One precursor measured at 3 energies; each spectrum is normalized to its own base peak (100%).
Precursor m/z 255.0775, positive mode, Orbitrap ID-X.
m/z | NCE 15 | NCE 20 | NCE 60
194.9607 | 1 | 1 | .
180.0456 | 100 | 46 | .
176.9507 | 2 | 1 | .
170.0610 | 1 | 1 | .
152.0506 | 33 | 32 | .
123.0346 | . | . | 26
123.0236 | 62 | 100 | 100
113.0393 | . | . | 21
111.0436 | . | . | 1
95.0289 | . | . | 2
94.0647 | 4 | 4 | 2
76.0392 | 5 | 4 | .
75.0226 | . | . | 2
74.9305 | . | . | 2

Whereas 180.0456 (C9H7FNO2+) is the most intense fragment under gentle conditions, 123.0236 (C7H4FO+) prevails under harsh ones.
Adduct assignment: [M+H]+. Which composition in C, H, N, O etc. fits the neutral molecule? C11H11FN2O4. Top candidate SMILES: O=C(O)CNC(=O)CNC(=O)c1ccc(F)cc1.
